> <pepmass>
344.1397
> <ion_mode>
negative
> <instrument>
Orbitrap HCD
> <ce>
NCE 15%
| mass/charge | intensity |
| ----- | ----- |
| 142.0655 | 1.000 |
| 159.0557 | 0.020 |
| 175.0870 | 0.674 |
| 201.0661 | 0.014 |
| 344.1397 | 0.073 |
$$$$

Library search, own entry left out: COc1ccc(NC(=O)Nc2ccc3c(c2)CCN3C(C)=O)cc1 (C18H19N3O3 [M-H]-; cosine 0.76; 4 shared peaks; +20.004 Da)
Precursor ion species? [M-H]-
Which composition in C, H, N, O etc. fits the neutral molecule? C21H19N3O2
Propose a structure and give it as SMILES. CC(=O)N1CCc2cc(NC(=O)Nc3cccc4ccccc34)ccc21
